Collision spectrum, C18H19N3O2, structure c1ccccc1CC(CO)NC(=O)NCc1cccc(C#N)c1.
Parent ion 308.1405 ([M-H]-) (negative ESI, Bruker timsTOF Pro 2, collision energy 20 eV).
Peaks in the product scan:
strong (>30%): 174.067
medium (5-30%): 131.061 176.070
weak (<5%): 132.083
